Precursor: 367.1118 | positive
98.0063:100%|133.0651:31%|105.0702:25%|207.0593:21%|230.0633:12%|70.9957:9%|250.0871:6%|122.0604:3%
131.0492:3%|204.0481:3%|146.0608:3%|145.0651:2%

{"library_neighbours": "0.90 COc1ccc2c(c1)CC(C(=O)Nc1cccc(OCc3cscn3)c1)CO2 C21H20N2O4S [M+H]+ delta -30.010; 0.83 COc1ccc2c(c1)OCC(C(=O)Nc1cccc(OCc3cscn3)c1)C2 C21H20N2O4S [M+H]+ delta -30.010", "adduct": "[M+H]+", "formula": "C20H18N2O3S", "fragments": "133.0651 C9H9O+, 105.0702 C8H9+, 98.0063 C4H4NS+", "groups": "amide; benzene ring; thiazole", "smiles": "O=C(Nc1cccc(OCc2cscn2)c1)C1COc2ccccc2C1", "instrument": "Bruker timsTOF Pro 2", "collision_energy": "40 eV", "ccs": "182.4"}
